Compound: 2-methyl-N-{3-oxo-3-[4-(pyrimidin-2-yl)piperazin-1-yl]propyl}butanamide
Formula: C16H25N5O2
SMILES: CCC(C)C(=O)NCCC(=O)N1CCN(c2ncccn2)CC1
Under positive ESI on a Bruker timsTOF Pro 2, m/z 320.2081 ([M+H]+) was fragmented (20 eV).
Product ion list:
Peak m/z     Relative
-------------------------
165.1139     100
156.1025     57
219.1248     36
320.2091     30
236.1513     23
122.0714     5
114.0919     4
86.0968      2
85.0650      2
CCS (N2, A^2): 180.9
